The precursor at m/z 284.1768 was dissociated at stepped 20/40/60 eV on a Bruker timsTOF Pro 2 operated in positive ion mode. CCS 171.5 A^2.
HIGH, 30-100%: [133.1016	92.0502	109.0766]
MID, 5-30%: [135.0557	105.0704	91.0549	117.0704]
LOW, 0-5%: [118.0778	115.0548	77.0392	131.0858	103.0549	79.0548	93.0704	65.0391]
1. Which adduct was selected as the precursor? [M+H]+
2. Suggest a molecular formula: C17H21N3O
3. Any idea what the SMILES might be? Cc1cc(C)c(CNC(=O)NCc2ccccn2)c(C)c1
